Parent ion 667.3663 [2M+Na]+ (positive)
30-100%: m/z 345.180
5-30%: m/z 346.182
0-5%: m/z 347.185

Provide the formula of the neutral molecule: C17H26N2O4. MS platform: Bruker timsTOF Pro 2. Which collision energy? 20/40/60 eV combined. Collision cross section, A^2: 250.7.
